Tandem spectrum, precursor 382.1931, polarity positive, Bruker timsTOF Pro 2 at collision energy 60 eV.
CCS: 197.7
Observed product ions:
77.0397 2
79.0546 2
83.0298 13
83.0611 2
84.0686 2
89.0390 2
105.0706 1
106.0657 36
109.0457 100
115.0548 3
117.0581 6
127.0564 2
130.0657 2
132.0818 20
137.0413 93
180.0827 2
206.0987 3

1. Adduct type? [M+H]+
2. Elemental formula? C22H24FN3O2
3. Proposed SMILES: Cc1ccc(C(=O)N2CCN(C3CCc4ccccc4NC3=O)CC2)cc1F
